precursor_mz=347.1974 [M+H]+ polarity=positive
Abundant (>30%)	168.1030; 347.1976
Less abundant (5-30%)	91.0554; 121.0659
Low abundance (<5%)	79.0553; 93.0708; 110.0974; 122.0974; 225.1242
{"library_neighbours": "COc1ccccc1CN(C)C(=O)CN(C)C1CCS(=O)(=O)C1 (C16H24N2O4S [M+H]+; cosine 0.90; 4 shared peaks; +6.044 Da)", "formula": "C19H26N2O4", "precursor_ion": "C19H27N2O4+", "fragments": "225.1242 C11H17N2O3+; 168.1030 C9H14NO2+; 121.0659 C8H9O+; 91.0554 C7H7+", "diagnostic_ions": "91.0554 = benzyl/tropylium", "groups": "carboxylic acid; amide; methoxy; tertiary amine; benzene ring; pyrrolidine", "smiles": "COc1ccccc1CN(C)C(=O)CN1CC2CCCC2(C(=O)O)C1", "instrument": "Bruker timsTOF Pro 2", "collision_energy": "stepped 20/40/60 eV", "ccs": "184.0"}
